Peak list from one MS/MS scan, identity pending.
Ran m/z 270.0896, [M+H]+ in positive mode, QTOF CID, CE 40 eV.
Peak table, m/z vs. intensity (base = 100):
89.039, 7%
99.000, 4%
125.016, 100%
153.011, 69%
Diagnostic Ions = 125.016 = chlorobenzyl
Formula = C13H16ClNO3
Rdbe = 6
Groups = carboxylic acid, amide, benzene ring, aryl chloride
Smiles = Cc1c(Cl)cccc1C(=O)N(CC(=O)O)C(C)C
